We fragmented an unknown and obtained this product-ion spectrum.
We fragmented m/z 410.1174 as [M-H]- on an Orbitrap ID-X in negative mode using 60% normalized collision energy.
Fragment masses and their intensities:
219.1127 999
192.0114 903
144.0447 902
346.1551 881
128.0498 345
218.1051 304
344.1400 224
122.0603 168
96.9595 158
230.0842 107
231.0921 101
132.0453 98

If [M-H]- is correct, the neutral compound is 410.1174 + 1.0073 = 411.1247 Da.
Neutral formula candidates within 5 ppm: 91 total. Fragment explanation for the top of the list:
C11H19F2N9O4S -0.5 ppm, 98%
C21H21N3O4S -1.5 ppm, 100%
C12H23FN7O4PS -1.7 ppm, 100%
C13H23ClFN7O3S -2.2 ppm, 97%
Candidate C21H21N3O4S preferred (-1.5 ppm, RDBE 13); candidates such as C12H23FN7O4PS achieve the same coverage only with more heteroatom kinds.
Identify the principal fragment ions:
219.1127 C12H15N2O2-, loss of C9H5NO2S
218.1051 C12H14N2O2-, loss of C9H6NO2S
192.0114 C9H6NO2S-, loss of C12H14N2O2
132.0453 C8H6NO-, loss of C13H14N2O3S
96.9595 HO4S-, loss of C21H19N3
The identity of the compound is O=C(Cc1ccc(NS(=O)(=O)c2cccc3cccnc23)cc1)N1CCOCC1, formula C21H21N3O4S.
